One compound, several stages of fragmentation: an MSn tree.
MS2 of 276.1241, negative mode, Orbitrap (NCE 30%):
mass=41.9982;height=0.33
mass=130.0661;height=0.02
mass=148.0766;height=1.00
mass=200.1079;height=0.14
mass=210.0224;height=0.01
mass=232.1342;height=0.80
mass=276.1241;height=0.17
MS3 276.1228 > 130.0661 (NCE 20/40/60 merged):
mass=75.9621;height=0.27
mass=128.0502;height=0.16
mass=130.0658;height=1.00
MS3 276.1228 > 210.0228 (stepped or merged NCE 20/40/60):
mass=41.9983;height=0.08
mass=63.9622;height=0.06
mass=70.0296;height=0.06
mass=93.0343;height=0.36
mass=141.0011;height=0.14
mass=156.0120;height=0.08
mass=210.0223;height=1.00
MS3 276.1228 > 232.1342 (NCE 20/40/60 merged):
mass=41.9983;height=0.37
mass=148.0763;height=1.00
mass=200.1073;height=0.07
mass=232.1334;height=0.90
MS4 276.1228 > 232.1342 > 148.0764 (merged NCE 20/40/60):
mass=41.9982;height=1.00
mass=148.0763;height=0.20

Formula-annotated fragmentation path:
C15H18NO4- -(C6H10O4)-> C9H8N-
C15H18NO4- -(CO2)-> C14H18NO2- -(C5H8O)-> C9H10NO-
{"adduct": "[M-H]-", "formula": "C15H19NO4", "smiles": "CCc1ccccc1C(=O)N1CCC(OC)(C(=O)O)C1"}
